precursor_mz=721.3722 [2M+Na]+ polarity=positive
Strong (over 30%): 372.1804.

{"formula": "C20H23N5O", "rdbe": "12", "instrument": "Bruker timsTOF Pro 2", "collision_energy": "20 eV", "ccs": "253.9"}
